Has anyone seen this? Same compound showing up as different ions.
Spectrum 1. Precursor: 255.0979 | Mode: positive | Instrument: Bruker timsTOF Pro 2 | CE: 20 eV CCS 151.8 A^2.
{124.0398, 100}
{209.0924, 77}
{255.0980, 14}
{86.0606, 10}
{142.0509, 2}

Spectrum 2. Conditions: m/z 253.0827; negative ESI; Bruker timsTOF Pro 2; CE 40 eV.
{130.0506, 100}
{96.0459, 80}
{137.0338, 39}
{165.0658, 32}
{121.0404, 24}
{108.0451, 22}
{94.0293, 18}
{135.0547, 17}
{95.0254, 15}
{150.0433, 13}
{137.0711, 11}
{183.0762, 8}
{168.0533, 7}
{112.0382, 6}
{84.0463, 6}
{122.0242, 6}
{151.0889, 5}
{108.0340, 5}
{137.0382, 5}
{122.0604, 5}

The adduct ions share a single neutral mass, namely 254.0906 from 255.0979 as [M+H]+; 254.0900 from 253.0827 as [M-H]-.
FORMULA	C11H14N2O5
FRAGMENTS	from the [M+H]+ precursor, 209.0924 C10H13N2O3+; 124.0398 C6H6NO2+; 86.0606 C4H8NO+
SMILES	CCc1ocnc1C(=O)N1CCOC(C(=O)O)C1
NAME	4-(5-ethyl-1,3-oxazole-4-carbonyl)morpholine-2-carboxylic acid
